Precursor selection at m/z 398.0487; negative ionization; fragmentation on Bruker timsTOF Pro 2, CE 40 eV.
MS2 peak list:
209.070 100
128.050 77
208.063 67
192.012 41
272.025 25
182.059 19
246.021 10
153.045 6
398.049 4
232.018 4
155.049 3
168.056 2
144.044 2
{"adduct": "[M-H]-", "candidate_formulas": "C18H14ClN5O2S (+0.8 ppm), C13H15Cl2N9S (+2.9 ppm), C10H19Cl2N9S2 (-5.5 ppm), C11H15ClFN5O8 (-8.4 ppm), C20H17NO4S2 (-9.8 ppm); 204 CHNOPSFCl formulas within 10 ppm", "formula": "C18H14ClN5O2S", "fragments": "272.025 C11H6N5O2S-, 192.012 C9H6NO2S-", "smiles": "c1cccc2cc(S(=O)(=O)Nc3ncn(Cc4ccc(Cl)cc4)n3)cnc12"}
